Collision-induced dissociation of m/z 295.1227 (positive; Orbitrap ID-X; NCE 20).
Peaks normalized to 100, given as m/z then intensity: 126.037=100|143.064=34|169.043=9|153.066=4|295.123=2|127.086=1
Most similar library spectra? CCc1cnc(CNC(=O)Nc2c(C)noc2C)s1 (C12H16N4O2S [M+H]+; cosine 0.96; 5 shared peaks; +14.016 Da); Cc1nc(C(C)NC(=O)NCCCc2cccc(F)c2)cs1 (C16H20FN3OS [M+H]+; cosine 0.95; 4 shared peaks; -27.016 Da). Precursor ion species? [M+H]+. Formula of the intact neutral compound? C13H18N4O2S. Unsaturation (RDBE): 7. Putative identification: 3-(5-ethyl-3-methyl-1,2-oxazol-4-yl)-1-[1-(5-methyl-1,3-thiazol-2-yl)ethyl]urea. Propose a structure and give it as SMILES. o1nc(C)c(NC(=O)NC(C)c2ncc(C)s2)c1CC.
